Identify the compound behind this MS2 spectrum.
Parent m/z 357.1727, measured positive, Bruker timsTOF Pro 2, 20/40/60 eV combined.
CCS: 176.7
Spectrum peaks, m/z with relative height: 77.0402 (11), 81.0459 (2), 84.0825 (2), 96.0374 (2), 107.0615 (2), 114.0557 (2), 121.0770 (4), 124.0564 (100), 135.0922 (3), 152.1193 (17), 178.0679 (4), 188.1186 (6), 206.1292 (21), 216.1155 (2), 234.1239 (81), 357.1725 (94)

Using [M+H]+, the arithmetic 357.1727 - 1.0073 gives 356.1654 Da for M.
Formula: C19H21FN4O2, +1.6 ppm, RDBE 11 (one of 63 candidates at 10 ppm).
How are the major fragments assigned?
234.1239 C12H16N3O2+, loss of C7H6FN
206.1292 C11H16N3O+, loss of C8H6FNO
188.1186 C11H14N3+, loss of C8H8FNO2
178.0679 C10H9FNO+, loss of C9H13N3O
124.0564 C7H7FN+, loss of C12H15N3O2
Substructure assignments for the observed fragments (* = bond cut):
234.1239 *C(=O)CC(*)C(=O)N1CCC(c2cn[nH]c2)CC1
178.0679 *C1CC(=O)N(c2ccccc2F)C1
124.0564 *CN(*)c1ccccc1F
The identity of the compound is O=C(C1CC(=O)N(c2ccccc2F)C1)N1CCC(c2cn[nH]c2)CC1, formula C19H21FN4O2.
